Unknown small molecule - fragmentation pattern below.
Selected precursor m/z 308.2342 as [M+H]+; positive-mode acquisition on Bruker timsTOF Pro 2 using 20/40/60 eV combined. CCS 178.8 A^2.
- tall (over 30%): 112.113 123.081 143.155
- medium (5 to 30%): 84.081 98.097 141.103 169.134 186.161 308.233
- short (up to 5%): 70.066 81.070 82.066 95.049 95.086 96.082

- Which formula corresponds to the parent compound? C17H29N3O2
- Structure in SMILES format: C1CC(CN(C)C(=O)NC(C)c2cc(C)oc2C)(N(C)C)C1
